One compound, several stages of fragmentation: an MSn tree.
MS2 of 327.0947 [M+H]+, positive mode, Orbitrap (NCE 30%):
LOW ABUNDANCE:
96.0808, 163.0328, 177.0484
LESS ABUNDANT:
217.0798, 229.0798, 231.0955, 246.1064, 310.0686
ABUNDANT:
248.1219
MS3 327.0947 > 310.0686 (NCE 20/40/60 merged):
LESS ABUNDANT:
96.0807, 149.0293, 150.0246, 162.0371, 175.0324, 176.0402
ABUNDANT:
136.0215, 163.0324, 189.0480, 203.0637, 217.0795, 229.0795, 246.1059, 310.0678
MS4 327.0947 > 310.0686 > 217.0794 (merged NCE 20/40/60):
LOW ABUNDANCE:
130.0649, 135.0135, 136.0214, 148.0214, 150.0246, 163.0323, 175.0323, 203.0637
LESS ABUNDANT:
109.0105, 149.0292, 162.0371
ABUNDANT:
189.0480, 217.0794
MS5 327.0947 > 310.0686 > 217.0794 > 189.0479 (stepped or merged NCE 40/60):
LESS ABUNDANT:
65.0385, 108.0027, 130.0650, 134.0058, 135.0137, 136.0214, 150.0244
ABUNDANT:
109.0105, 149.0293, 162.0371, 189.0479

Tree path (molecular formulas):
C13H19N4O2S2+ -(H3N)-> C13H16N3O2S2+ -(CH3NO2S)-> C12H13N2S+ -(C2H4)-> C10H9N2S+
Formula: C13H18N4O2S2
Smiles: NS(=O)(=O)NCC1CCCN(c2nc3ccccc3s2)C1
